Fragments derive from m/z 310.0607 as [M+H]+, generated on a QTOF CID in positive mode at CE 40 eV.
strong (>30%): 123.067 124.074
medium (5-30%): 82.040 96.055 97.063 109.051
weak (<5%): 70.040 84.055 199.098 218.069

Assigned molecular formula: C11H11N5O4S
Please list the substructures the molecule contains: aniline nitrogen; nitro; sulfonamide; benzene ring
SMILES: O=[N+]([O-])c1ccccc1S(=O)(=O)N1CCCn2ncnc21
